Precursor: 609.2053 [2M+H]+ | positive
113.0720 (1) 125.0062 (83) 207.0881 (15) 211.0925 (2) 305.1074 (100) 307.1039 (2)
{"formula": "C14H16N4O2S", "precursor_ion": "C28H33N8O4S2+", "smiles": "Cc1ccc(C(=O)N2CCN(C(=O)c3cc[nH]n3)CC2)s1", "instrument": "Bruker timsTOF Pro 2", "collision_energy": "40 eV", "ccs": "232.5"}
